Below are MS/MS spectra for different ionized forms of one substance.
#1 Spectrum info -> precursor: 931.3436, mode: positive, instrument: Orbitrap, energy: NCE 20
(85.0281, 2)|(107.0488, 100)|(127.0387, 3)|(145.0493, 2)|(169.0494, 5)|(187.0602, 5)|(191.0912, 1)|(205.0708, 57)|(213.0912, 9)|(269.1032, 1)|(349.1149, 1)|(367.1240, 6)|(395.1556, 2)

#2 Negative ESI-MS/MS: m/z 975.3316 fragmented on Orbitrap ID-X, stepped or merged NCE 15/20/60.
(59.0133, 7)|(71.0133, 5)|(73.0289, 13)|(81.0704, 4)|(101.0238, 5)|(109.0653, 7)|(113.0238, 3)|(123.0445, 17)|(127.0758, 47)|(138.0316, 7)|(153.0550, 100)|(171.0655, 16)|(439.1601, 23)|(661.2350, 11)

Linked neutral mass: 930.3363 from 931.3436 as [M+H]+, 930.3334 from 975.3316 as [M+HCOO]-
Candidate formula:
C42H58O23
Assigned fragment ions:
from the [M+HCOO]- precursor, 171.0655 C8H11O4-, 138.0316 C7H6O3-, 101.0238 C4H5O3-, 73.0289 C3H5O2-, 59.0133 C2H3O2-
Structure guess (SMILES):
CC(=O)OCC1OC(OC(CC(=O)OCc2ccc(OC3OC(CO)C(O)C(O)C3O)cc2)(CC(C)C)C(=O)OCc2ccc(OC3OC(CO)C(O)C(O)C3O)cc2)C(O)C(O)C1O
Title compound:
Gymnoside III
Producer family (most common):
Orchidaceae
